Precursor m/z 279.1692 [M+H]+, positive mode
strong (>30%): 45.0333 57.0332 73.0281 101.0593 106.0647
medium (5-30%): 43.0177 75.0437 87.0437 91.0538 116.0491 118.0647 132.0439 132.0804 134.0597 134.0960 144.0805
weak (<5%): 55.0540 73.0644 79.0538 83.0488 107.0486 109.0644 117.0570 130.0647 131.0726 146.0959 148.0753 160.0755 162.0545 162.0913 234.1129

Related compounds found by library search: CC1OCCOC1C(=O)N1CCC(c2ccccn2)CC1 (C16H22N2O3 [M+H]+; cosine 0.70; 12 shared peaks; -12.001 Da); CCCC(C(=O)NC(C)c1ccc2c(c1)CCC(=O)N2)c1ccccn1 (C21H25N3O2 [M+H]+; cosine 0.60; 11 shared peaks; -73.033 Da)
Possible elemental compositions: C10H23ClN6O (-0.9 ppm), C8H19FN8O2 (+1.5 ppm), C15H22N2O3 (-4.0 ppm); 7 CHNOPSFCl formulas within 5 ppm
What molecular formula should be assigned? C15H22N2O3
Major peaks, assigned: 134.0597 C8H8NO+; 106.0647 C7H8N+; 101.0593 C5H9O2+; 91.0538 C7H7+; 87.0437 C4H7O2+; 73.0281 C3H5O2+; 57.0332 C3H5O+; 45.0333 C2H5O+
Substructure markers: 91.0538 = benzyl/tropylium
Any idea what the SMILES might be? CCNCc1ccccc1NC(=O)C1OCCOC1C
MS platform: Orbitrap ID-X
CE: 60% (normalized)
